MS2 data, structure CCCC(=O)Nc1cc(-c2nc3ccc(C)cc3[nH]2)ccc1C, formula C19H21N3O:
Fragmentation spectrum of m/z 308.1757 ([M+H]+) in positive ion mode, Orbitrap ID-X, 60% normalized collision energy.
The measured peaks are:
| m/z | rel. int. |
|---|---|
| 41.0384 | 3 |
| 43.0541 | 5 |
| 79.0540 | 4 |
| 91.0537 | 54 |
| 106.0649 | 15 |
| 145.0278 | 3 |
| 206.0852 | 2 |
| 209.1077 | 3 |
| 210.1149 | 3 |
| 211.1241 | 2 |
| 220.1000 | 4 |
| 221.1076 | 31 |
| 223.1107 | 10 |
| 236.1182 | 2 |
| 237.1263 | 24 |
| 238.1342 | 100 |
| 239.1182 | 12 |
| 264.1135 | 6 |
| 278.1288 | 2 |
| 308.1765 | 24 |
